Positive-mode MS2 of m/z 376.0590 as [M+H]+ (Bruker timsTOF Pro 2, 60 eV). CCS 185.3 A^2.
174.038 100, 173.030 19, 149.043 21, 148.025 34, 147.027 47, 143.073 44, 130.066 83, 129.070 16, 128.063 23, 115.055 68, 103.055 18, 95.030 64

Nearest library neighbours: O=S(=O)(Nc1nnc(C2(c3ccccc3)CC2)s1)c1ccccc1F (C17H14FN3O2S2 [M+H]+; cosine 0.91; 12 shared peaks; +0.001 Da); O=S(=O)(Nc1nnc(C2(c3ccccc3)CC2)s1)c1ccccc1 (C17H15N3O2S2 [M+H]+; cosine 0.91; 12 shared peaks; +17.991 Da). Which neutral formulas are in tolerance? C13H11F2N3O8 (+0.8 ppm), C10H16Cl2FN5O5 (+1.3 ppm), C17H14FN3O2S2 (+1.5 ppm), C16H10FN3O7 (+3.9 ppm), C13H14ClF4NO5 (+5.5 ppm); 161 CHNOPSFCl formulas within 10 ppm. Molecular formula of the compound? C17H14FN3O2S2. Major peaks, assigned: 115.055 C9H7+; 95.030 C6H4F+. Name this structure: 4-fluoro-N-[5-(1-phenylcyclopropyl)-1,3,4-thiadiazol-2-yl]benzene-1-sulfonamide. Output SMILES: O=S(=O)(Nc1nnc(C2(c3ccccc3)CC2)s1)c1ccc(F)cc1.
